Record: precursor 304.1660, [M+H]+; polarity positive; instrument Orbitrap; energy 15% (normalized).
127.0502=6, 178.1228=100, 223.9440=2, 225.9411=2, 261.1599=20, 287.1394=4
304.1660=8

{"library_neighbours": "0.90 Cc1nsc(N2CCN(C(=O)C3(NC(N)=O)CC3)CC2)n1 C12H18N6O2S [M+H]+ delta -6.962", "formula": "C16H21N3O3", "fragments": "261.1599 C15H21N2O2+, 178.1228 C11H16NO+, 127.0502 C5H7N2O2+", "smiles": "C(N)(=O)NC1(C(=O)N2CCC(c3ccc(O)cc3)CC2)CC1"}
